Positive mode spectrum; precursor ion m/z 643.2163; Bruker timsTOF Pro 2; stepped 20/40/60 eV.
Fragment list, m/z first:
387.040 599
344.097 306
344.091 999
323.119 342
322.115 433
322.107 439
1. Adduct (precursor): [2M+H]+
2. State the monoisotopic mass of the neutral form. 321.1037
3. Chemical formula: C14H13F2N5O2
